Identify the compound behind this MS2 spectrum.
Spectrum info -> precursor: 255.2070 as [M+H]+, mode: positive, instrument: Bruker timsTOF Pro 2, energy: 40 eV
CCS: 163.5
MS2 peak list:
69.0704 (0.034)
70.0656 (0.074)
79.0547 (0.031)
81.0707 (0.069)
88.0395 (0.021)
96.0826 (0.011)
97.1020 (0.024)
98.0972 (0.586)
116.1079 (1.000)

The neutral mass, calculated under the [M+H]+ assumption, is 255.2070 - 1.0073 = 254.1997 Da.
The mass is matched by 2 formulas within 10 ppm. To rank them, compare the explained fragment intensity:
C14H26N2O2 +1.2 ppm, 100%
C7H23FN8O +7.2 ppm, 54%
Taking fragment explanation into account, C14H26N2O2 ranks highest (+1.2 ppm; RDBE 3).
Fragment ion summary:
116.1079 C6H14NO+, loss of C8H13NO
98.0972 C6H12N+, loss of C8H15NO2
81.0707 C6H9+, loss of C8H18N2O2
79.0547 C6H7+, loss of C8H20N2O2
70.0656 C4H8N+, loss of C10H19NO2
69.0704 C5H9+, loss of C9H18N2O2
Pretty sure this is N-cycloheptyl-3-(hydroxymethyl)piperidine-1-carboxamide, C14H26N2O2, SMILES O=C(NC1CCCCCC1)N1CCCC(CO)C1.
